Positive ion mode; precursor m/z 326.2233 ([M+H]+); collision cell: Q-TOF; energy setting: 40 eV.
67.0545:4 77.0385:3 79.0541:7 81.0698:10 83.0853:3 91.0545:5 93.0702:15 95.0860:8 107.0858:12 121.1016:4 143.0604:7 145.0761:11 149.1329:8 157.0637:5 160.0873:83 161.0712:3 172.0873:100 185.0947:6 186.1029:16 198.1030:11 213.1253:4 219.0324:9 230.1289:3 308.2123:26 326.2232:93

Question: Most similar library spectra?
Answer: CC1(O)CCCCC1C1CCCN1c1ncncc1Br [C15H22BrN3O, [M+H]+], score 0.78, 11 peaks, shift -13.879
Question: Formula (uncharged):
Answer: C20H27N3O
Question: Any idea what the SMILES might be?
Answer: Cc1ccc2ncnc(N3CCCC3C3CC(C)CCC3O)c2c1
